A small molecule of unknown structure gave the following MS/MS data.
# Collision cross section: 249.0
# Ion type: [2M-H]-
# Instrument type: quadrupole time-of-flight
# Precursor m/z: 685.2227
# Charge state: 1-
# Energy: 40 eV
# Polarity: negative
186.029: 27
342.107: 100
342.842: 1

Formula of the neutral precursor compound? C15H16F3N3O3. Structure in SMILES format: C1CC(C(CNc2ccc(C(F)(F)F)c(C#N)n2)C(=O)O)CCO1.
